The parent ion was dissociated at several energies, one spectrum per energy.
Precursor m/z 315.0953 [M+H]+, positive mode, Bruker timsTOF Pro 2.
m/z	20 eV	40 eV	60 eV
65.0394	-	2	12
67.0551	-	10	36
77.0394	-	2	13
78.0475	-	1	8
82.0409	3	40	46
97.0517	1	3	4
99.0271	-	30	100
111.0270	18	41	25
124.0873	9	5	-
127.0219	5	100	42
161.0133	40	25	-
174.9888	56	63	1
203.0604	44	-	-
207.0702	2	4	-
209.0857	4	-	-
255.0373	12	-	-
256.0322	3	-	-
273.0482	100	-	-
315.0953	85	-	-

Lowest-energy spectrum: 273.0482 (C9H13N4O2S2+) on top. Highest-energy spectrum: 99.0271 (C5H7S+) on top.
FRAGMENTS	273.0482 C9H13N4O2S2+; 255.0373 C9H11N4OS2+; 203.0604 C6H11N4O2S+; 174.9888 C6H7O2S2+; 161.0133 C3H5N4O2S+; 111.0270 C6H7S+; 99.0271 C5H7S+; 82.0409 C3H4N3+
FORMULA	C12H18N4O2S2
SMILES	Cc1cc(S(=O)(=O)NCc2ncnn2C(C)C)sc1C
